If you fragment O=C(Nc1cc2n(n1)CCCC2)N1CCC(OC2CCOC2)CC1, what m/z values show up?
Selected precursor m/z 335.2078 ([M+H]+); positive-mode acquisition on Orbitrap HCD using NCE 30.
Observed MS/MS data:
**S 30-100%** 164.0818 84.0805 172.1332 91.0540
**M 5-30%** 335.2078 100.0755 71.0489 128.0704
